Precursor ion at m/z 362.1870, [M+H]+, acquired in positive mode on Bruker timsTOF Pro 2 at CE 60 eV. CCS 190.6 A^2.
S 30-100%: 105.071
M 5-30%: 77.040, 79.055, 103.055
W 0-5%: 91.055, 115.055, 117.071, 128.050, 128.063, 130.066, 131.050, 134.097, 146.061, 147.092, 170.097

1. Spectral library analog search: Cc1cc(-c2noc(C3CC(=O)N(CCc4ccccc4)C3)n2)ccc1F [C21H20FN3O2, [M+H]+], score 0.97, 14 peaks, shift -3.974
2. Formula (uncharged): C22H23N3O2
3. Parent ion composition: C22H24N3O2+
4. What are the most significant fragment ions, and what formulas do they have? 117.071 C9H9+, 115.055 C9H7+, 105.071 C8H9+, 103.055 C8H7+, 91.055 C7H7+, 79.055 C6H7+, 77.040 C6H5+
5. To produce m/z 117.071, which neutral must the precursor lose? C13H15N3O2
6. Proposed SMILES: CCc1ccc(-c2noc(C3CC(=O)N(CCc4ccccc4)C3)n2)cc1
